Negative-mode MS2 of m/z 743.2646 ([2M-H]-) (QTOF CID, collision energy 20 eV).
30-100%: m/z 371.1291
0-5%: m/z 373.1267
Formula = C16H24N2O6S
